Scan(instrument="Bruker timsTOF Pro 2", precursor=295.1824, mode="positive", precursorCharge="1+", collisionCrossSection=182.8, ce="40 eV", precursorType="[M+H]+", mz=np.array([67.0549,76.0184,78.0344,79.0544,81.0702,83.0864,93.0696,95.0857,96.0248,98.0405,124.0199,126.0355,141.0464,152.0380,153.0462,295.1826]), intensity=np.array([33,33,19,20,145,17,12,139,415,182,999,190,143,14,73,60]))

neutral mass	294.1744
precursor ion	C16H24FN2O2+
fragments	126.0355 C6H5FNO+, 124.0199 C6H3FNO+, 96.0248 C5H3FN+
formula	C16H23FN2O2
rdbe	6
groups	amide, alcohol, pyridine, aryl fluoride
smiles	O=C(NCC(CO)CC1CCCCC1)c1cncc(F)c1
